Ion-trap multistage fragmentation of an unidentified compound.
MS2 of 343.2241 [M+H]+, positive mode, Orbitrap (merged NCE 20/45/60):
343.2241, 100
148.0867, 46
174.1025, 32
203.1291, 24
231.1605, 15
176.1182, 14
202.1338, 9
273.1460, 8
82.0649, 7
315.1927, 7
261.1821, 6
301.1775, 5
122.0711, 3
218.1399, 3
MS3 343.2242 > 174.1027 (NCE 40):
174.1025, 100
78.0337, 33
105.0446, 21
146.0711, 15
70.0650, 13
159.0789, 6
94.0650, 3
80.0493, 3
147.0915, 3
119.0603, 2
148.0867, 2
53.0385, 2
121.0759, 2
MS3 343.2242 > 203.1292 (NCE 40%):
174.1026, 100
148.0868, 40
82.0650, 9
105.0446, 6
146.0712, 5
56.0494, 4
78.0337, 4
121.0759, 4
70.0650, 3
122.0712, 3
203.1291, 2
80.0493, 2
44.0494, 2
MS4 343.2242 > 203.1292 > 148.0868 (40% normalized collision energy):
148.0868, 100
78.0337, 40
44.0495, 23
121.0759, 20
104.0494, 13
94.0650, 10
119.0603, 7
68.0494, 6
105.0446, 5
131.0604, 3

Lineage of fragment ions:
C18H27N6O+ -(C8H15N3O)-> C10H12N3+
C18H27N6O+ -(C7H12N2O)-> C11H15N4+ -(C3H5N)-> C8H10N3+
1. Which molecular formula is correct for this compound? C18H26N6O
2. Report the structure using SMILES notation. CC(C)c1noc(CN2CCN(c3cc(C4CCC4)ncn3)CC2)n1
